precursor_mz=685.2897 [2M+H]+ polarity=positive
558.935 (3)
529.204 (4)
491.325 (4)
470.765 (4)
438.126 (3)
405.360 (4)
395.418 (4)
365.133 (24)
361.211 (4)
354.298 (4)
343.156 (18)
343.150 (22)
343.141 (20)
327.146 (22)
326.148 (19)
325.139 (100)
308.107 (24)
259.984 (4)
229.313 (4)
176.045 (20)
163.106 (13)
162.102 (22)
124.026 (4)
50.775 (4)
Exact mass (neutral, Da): 342.1416. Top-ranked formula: C14H17F3N6O. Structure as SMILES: Cn1cnnc1C1CC(O)C(CNc2nccc(C(F)(F)F)n2)C1. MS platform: Bruker timsTOF Pro 2. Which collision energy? 60 eV. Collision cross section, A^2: 233.3.
